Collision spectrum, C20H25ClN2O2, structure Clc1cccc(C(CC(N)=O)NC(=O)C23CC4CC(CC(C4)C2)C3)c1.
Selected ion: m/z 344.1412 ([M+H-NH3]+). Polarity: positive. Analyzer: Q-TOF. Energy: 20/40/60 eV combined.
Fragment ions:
tall [>30%]: m/z 135.1172 [C10H15+]
medium [5-30%]: m/z 344.1417 [C20H23ClNO2+], 302.1316 [C18H21ClNO+], 180.1387 [C11H18NO+], 165.0104 [C9H6ClO+]
short [<5%]: m/z 93.0702 [C7H9+], 137.0155 [C8H6Cl+], 107.0860 [C8H11+], 102.0468 [C8H6+], 79.0542 [C6H7+], 163.1119 [C11H15O+]
CCS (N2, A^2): 184.7
